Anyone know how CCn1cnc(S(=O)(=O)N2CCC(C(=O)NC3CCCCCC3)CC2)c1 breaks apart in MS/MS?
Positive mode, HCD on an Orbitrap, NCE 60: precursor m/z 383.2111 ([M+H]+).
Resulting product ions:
Abundant (over 30%):
177.0330,188.0490
Less abundant (5 to 30%):
67.0541,82.0650,127.0324,143.0274,145.0431,242.0962
